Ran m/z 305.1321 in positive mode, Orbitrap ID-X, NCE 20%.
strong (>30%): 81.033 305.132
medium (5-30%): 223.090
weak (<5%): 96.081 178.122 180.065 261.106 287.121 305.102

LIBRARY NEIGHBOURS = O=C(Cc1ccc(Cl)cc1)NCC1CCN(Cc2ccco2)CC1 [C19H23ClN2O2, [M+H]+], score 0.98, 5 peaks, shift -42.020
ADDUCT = [M+H]+
FORMULA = C16H20N2O2S
RDBE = 8
GROUPS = amide; tertiary amine; piperidine; furan; thiophene
SMILES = s1cccc1C(=O)NCC1CCN(Cc2ccco2)CC1
